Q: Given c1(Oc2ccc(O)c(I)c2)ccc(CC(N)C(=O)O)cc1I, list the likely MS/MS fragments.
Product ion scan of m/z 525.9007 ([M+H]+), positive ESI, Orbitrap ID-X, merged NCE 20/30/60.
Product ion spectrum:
91.0542 68 C7H7+
118.0651 100 C8H8N+
134.0601 44 C8H8NO+
157.0651 39
181.0653 43
244.9704 49 C8H8IN+
311.9657 54 C12H9IO2+
381.9699 56 C15H11IO4+
